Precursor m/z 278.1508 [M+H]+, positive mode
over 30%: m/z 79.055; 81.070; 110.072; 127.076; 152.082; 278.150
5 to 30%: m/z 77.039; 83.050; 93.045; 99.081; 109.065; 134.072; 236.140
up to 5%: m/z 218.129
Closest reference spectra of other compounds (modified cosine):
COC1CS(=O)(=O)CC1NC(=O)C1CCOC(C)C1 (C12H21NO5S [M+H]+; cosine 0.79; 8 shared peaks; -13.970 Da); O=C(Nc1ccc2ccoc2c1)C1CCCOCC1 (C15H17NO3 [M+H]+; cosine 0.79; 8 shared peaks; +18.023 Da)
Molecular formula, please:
C14H19N3O3
Suggested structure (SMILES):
CC(=O)Nc1cccnc1NC(=O)C1CCCOCC1
Which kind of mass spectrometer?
Bruker timsTOF Pro 2
Collision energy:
stepped 20/40/60 eV
